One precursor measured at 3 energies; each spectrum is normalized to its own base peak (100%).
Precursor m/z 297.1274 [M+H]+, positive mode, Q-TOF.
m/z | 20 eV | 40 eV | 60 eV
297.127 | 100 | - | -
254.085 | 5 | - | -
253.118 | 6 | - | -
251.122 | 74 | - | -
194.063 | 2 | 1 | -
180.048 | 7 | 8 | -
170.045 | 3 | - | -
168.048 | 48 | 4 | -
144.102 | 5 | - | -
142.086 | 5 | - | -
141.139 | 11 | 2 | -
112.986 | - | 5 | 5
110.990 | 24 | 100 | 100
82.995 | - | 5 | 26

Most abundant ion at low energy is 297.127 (C14H21N2O3S+); at high energy it is 110.990 (C5H3OS+).
Which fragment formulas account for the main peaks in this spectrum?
251.122 C13H19N2OS+, 168.048 C8H10NOS+, 141.139 C8H17N2+, 110.990 C5H3OS+, 82.995 C4H3S+
What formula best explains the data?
C14H20N2O3S
Top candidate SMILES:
CCC(C(=O)O)N1CCCN(C(=O)c2ccsc2)CC1
